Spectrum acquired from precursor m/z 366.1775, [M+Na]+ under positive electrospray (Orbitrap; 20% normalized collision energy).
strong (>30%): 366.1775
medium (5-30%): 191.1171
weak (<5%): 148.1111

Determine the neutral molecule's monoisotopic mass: 343.1896
Formula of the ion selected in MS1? C19H25N3NaO3+
Fragment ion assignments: 191.1171 C11H15N2O+
Elemental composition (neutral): C19H25N3O3
Substructures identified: amide; methoxy; aniline nitrogen; benzene ring; piperazine
Resolved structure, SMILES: COc1ccccc1N1CCN(C(=O)c2nc(C(C)C)oc2C)CC1
Which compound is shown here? 1-(2-METHOXYPHENYL)-4-[5-METHYL-2-(PROPAN-2-YL)-1,3-OXAZOLE-4-CARBONYL]PIPERAZINE
